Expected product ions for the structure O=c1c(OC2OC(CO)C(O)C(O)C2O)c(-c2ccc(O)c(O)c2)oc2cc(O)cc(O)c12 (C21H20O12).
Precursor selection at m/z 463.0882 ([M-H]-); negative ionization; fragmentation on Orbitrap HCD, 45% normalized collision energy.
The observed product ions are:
Peak: 178.9981 / 9; Peak: 255.0280 / 14 = C14H7O5-; Peak: 271.0229 / 24 = C14H7O6-; Peak: 300.0253 / 100 = C15H8O7-; Peak: 301.0330 / 22 = C15H9O7-
